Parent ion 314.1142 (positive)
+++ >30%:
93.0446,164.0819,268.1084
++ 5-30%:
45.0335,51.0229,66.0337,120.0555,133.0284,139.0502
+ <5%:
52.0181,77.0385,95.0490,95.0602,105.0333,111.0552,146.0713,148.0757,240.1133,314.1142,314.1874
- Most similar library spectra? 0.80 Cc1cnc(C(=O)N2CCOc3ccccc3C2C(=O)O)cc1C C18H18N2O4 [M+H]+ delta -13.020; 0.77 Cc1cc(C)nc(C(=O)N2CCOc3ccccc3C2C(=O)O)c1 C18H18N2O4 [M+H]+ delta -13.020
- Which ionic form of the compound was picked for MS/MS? [M+H]+
- Monoisotopic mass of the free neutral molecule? 313.1063
- Formula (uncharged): C16H15N3O4
- Give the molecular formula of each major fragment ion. 268.1084 C15H14N3O2+, 164.0819 C8H10N3O+, 93.0446 C5H5N2+
- Which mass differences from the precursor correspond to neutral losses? CH2O2 (formic acid (or H2O + CO)) to 268.1084
- Identify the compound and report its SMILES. Cc1cc(C(=O)N2CCOc3ccccc3C2C(=O)O)ncn1
- Which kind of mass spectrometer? Orbitrap ID-X, MSn scans merged into one pseudo-MS2
- Collision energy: merged NCE 20/30/40/60
